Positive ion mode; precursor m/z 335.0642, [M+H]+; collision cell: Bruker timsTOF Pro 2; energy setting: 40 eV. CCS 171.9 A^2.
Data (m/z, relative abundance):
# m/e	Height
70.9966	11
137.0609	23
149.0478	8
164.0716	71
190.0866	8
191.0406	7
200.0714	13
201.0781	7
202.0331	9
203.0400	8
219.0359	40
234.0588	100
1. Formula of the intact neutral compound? C14H14N4O2S2
2. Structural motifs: methoxy, thioether, benzene ring, thiazole
3. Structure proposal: COc1cccc(-c2nc(CSc3nnc[nH]3)cs2)c1OC
4. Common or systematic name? 3-({[2-(2,3-dimethoxyphenyl)-1,3-thiazol-4-yl]methyl}sulfanyl)-4H-1,2,4-triazole
